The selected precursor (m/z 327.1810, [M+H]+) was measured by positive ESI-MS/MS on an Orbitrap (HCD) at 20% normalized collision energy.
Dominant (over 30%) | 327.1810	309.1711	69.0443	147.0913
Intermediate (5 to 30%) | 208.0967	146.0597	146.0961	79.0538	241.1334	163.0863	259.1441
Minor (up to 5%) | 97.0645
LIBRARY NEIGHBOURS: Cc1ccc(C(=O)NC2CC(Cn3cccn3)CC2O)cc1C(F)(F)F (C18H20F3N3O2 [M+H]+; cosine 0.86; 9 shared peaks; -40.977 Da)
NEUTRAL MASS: 326.1743
FORMULA: C18H22N4O2
PRECURSOR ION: C18H23N4O2+
FRAGMENTS: 309.1711 C18H21N4O+, 147.0913 C9H11N2+, 69.0443 C3H5N2+
SMILES: O=C(NC1CC(Cn2cccn2)CC1O)c1ccnc2c1CCC2
